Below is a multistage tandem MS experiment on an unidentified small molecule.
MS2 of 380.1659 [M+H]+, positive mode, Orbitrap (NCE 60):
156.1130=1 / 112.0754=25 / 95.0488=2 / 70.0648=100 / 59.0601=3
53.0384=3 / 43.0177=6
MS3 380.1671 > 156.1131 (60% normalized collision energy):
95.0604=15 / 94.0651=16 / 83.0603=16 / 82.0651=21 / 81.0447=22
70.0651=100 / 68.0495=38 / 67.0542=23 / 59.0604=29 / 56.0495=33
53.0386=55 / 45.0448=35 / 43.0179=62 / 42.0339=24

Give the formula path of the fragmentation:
C14H26N3O9+ -(C7H12O8)-> C7H14N3O+
- Best-fit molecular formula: C14H25N3O9
- Into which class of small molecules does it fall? Organic oxygen compounds > Organooxygen compounds > Carbohydrates and carbohydrate conjugates
- Can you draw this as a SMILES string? OC1C(O)C(O)C(O)C(OC2OC(C)C(N=C(N)C(=O)O)CC2N)C1O
- Library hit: Kasuminl
- Has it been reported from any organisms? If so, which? Streptomyces kasugaensis, Streptomyces celluloflavus
